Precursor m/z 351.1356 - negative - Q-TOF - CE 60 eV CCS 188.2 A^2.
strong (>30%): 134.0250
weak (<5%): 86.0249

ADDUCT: [M-H]-
CANDIDATE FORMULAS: C12H22ClFN6O3 (+0.8 ppm), C20H20N2O4 (+1.6 ppm), C12H25ClN6O2S (-5.5 ppm), C20H20F4O (-6.1 ppm); 75 CHNOPSFCl formulas within 10 ppm
FORMULA: C20H20N2O4
FRAGMENTS: 134.0250 C7H4NO2-
SMILES: O=C(Nc1ccccc1OCC1CC1)c1cccc(N2CCOC2=O)c1
